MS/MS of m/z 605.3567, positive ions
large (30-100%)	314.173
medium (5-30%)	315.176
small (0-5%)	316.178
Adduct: [2M+Na]+
Formula: C17H25NO3
Instrument: Bruker timsTOF Pro 2
Collision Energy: stepped 20/40/60 eV
Ccs: 253.2
